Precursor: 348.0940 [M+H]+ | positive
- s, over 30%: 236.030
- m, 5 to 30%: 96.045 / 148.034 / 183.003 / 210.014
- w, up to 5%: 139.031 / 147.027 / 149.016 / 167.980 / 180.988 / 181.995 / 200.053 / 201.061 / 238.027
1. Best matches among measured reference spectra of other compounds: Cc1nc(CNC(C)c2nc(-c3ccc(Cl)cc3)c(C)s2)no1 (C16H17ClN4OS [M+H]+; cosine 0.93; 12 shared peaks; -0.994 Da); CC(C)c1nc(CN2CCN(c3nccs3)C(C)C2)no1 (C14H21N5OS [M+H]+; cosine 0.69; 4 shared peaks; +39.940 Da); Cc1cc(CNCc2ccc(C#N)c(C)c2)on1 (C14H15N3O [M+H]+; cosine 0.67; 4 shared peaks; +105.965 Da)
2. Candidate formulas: C14H19ClFN3O2S (-1.0 ppm), C17H18ClN3OS (+2.3 ppm), C19H19Cl2NO (+6.8 ppm), C11H18Cl2F3N5 (-6.9 ppm); 85 CHNOPSFCl formulas within 10 ppm
3. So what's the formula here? C17H18ClN3OS
4. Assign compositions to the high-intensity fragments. 236.030 C12H11ClNS+, 210.014 C10H9ClNS+, 96.045 C5H6NO+
5. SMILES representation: Cc1cnc(CNC(C)c2nc(-c3ccc(Cl)cc3)c(C)s2)o1
6. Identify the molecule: {1-[4-(4-chlorophenyl)-5-methyl-1,3-thiazol-2-yl]ethyl}[(5-methyl-1,3-oxazol-2-yl)methyl]amine
7. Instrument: Bruker timsTOF Pro 2
8. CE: 40 eV
9. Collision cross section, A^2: 179.8
